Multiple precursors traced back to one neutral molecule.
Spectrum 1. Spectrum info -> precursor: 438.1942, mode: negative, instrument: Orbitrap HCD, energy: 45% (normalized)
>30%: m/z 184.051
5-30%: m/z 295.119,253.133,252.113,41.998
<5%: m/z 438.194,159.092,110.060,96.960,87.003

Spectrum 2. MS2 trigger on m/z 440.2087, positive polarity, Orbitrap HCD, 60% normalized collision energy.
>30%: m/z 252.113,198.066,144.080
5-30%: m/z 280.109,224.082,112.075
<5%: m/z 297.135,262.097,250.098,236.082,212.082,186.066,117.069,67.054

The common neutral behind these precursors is 439.2015 from 438.1942 as [M-H]-, 439.2014 from 440.2087 as [M+H]+.
FORMULA: C26H25N5O2
FRAGMENTS: from the [M+H]+ precursor, 280.109 C16H14N3O2+, 252.113 C15H14N3O+, 224.082 C13H10N3O+, 198.066 C11H8N3O+, 144.080 C10H10N+
SMILES: O=C(NCCc1c[nH]c2ccccc12)C1CCN(c2ncnc3c2oc2ccccc23)CC1
